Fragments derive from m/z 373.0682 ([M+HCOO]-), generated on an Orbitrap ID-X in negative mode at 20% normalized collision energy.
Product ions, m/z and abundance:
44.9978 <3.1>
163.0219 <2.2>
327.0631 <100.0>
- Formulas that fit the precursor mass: C17H16N2OS2 (-1.2 ppm), C12H8F4N6O (+1.3 ppm), C13H13FN2O7 (-2.1 ppm), C18H17O2PS (+4.0 ppm), C15H17ClO6 (-4.2 ppm); 47 CHNOPSFCl formulas within 5 ppm
- Give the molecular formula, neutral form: C17H16N2OS2
- Main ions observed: 327.0631 C17H15N2OS2-
- Structural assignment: Cc1ccc(SCC(=O)Nc2ccc3nc(C)sc3c2)cc1
